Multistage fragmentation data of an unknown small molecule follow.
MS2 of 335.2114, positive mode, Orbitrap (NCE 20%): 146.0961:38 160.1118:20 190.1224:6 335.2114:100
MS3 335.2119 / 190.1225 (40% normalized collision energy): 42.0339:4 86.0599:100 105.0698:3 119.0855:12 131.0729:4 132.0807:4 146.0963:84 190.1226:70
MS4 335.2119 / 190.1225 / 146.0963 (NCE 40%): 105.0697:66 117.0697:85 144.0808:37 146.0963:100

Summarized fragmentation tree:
C22H27N2O+, minus C10H11N gives C12H16NO+, minus C2H4O gives C10H12N+
Adduct	[M+H]+
Formula	C22H26N2O
Name	1-(3,4-dihydro-2(1H)-isoquinolinyl)-3-(2,3-dimethyl-1H-indol-1-yl)-2-propanol
Smiles	Cc1c(C)n(CC(O)CN2CCc3ccccc3C2)c2ccccc12
